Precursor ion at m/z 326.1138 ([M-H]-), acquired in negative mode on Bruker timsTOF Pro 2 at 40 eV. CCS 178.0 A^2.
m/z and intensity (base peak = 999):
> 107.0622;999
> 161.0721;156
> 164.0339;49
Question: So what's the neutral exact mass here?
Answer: 327.1219
Question: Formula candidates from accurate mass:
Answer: C17H17N3O4 (-2.5 ppm), C13H21N5OS2 (+7.1 ppm), C10H17ClF3N7 (+7.6 ppm); 51 CHNOPSFCl formulas within 10 ppm
Question: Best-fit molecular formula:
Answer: C17H17N3O4
Question: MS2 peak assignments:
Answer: 164.0339 C8H6NO3-, 161.0721 C9H9N2O-, 107.0622 C6H7N2-
Question: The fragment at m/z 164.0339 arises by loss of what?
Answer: C9H10N2O
Question: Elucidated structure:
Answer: Cc1cccc(NC(=O)CCNC(=O)c2ccc3c(c2)OCO3)n1
